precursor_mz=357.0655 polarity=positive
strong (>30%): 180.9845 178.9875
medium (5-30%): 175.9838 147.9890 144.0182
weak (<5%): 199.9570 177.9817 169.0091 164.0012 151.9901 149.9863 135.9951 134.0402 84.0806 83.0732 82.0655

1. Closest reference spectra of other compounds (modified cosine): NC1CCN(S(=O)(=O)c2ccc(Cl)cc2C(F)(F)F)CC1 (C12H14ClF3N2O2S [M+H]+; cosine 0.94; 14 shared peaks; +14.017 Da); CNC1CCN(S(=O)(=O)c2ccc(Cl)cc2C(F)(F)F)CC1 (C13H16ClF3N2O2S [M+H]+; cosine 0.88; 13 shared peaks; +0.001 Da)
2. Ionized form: [M+H]+
3. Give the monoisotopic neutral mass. 356.0573
4. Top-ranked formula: C13H16ClF3N2O2S
5. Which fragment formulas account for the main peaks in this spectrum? 178.9875 C7H3ClF3+, 144.0182 C7H3F3+, 82.0655 C5H8N+
6. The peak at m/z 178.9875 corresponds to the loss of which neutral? C6H14N2O2S
7. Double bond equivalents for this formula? 5
8. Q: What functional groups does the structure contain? secondary amine, sulfonamide, benzene ring, piperidine, trifluoromethyl, aryl chloride
9. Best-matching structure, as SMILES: FC(F)(F)c1cc(Cl)ccc1S(=O)(=O)N1CCCC(NC)C1
10. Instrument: Bruker timsTOF Pro 2
11. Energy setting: 60 eV
12. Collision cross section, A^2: 170.8
